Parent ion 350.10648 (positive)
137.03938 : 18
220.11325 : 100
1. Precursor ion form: [M+H]+
2. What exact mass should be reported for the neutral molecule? 349.0993
3. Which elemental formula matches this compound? C17H17ClFN3O2
4. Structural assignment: C1CCN(C(=O)c2ccc(C)c(F)c2)CC1Oc1ncc(Cl)cn1
5. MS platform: Orbitrap ID-X
6. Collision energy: 20% (normalized)
